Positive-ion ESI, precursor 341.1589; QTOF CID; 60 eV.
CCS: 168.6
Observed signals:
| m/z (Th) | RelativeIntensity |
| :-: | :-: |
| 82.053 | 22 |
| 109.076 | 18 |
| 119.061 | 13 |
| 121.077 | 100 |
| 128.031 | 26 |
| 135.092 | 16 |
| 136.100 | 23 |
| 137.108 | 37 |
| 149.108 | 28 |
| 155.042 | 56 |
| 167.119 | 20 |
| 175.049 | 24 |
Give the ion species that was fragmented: [M+H]+
What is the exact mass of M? 340.1511
Q: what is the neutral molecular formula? C16H19F3N4O
Identify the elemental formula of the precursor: C16H20F3N4O+
Assign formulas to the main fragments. 175.049 C7H6F3N2+; 137.108 C8H13N2+; 128.031 C6H4F2N+
Substructures: pyridine; imidazole; trifluoromethyl
SMILES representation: CCn1ccnc1C1OCCC1CNc1cccc(C(F)(F)F)n1
